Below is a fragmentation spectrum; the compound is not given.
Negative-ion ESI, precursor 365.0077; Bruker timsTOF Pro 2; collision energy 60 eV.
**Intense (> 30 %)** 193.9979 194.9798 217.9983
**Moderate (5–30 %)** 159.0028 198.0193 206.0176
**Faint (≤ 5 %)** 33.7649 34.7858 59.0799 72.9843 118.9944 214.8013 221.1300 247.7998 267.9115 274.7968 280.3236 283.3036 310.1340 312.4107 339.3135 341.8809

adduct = [M-H]-
neutral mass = 366.0150
formula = C14H11Cl2F3N2O2
groups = amide, benzene ring, trifluoromethyl, aryl chloride
smiles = Cc1noc(Cl)c1CCC(=O)Nc1ccc(Cl)c(C(F)(F)F)c1
name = N-[4-chloro-3-(trifluoromethyl)phenyl]-3-(5-chloro-3-methyl-1,2-oxazol-4-yl)propanamide
